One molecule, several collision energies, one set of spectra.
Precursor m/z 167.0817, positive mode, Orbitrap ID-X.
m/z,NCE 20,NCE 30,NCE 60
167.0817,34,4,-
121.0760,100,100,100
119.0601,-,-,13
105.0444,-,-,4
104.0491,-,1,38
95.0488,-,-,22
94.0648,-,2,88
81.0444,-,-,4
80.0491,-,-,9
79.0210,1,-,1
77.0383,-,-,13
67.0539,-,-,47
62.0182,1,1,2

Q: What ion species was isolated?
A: [M+H]+
Q: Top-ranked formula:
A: C8H10N2O2
Q: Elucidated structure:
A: O=C(O)C1CCCc2[nH]cnc21
